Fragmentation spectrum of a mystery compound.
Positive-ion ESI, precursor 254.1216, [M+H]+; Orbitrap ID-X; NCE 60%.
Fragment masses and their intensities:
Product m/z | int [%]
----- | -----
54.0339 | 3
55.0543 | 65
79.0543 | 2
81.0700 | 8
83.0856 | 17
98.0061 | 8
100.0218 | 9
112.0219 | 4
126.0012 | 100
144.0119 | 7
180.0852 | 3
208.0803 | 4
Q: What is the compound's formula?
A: C13H19NO2S
Q: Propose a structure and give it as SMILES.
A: C1(c2csc(N)c2C(=O)OCC)CCCCC1
Q: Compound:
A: ethyl 2-amino-4-cyclohexylthiophene-3-carboxylate
